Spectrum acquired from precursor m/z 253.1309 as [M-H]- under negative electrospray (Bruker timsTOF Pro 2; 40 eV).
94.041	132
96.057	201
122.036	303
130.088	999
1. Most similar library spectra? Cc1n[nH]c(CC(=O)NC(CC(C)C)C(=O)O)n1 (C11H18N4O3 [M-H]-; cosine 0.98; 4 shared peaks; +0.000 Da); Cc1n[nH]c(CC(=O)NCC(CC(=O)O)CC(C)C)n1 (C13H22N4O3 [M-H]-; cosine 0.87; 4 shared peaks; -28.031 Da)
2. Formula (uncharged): C11H18N4O3
3. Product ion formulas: 130.088 C6H12NO2-, 122.036 C5H4N3O-, 96.057 C4H6N3-, 94.041 C4H4N3-
4. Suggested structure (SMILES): CCCCC(NC(=O)Cc1nc(C)n[nH]1)C(=O)O
5. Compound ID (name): 2-[2-(3-methyl-1H-1,2,4-triazol-5-yl)acetamido]hexanoic acid
